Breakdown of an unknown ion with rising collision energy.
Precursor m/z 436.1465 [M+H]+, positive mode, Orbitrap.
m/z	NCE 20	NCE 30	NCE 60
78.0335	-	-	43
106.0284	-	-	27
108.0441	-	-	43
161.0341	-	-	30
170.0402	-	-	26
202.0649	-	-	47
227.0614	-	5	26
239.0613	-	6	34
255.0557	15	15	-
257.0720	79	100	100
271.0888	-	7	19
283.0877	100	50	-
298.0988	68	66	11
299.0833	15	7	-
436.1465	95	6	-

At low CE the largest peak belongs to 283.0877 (C16H12FN2O2+); by high CE, 257.0720 (C14H10FN2O2+) is largest.
What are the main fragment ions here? 299.0833 C16H12FN2O3+, 298.0988 C16H13FN3O2+, 283.0877 C16H12FN2O2+, 257.0720 C14H10FN2O2+, 239.0613 C14H8FN2O+, 227.0614 C13H8FN2O+, 161.0341 C8H5N2O2+. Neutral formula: C24H19F2N3O3. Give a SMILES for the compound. Cc1noc2nc(-c3ccc(F)cc3)cc(C(=O)N3CCOC(c4cccc(F)c4)C3)c12. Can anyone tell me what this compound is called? 2-(3-fluorophenyl)-4-[6-(4-fluorophenyl)-3-methyl-[1,2]oxazolo[5,4-b]pyridine-4-carbonyl]morpholine.
